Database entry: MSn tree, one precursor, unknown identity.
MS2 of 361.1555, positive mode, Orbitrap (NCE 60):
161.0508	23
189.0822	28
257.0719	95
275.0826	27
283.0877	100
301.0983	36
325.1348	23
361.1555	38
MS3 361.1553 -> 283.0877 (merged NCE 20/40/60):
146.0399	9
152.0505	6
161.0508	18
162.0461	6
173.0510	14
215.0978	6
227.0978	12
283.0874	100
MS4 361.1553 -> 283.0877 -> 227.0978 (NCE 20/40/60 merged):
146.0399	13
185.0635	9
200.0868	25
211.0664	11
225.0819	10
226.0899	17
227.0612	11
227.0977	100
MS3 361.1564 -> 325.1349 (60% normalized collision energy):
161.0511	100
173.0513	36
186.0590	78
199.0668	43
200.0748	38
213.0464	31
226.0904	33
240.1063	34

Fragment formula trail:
C19H22FN2O4+ -(C3H10O2)-> C16H12FN2O2+ -(C2O2)-> C14H12FN2+
C19H22FN2O4+ -(H4O2)-> C19H18FN2O2+
1. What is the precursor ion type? [M+H]+
2. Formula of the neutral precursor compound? C19H21FN2O4
3. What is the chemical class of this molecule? Organoheterocyclic compounds > Quinolines and derivatives > Quinoline carboxylic acids
4. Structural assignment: CC1CCc2c(N3CCC(O)CC3)c(F)cc3c(=O)c(C(=O)O)cn1c23
5. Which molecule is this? nadifloxacin
